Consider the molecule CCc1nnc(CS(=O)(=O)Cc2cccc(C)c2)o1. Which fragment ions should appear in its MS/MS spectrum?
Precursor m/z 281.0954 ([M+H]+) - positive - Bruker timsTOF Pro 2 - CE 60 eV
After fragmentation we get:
{"data": [[105.0701,100,"C8H9+"],[77.0388,71,"C6H5+"],[79.0543,53,"C6H7+"],[103.0549,39,"C8H7+"],[115.0547,5],[91.0537,3,"C7H7+"],[117.0585,3],[119.0847,2]]}
CCS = 157.6
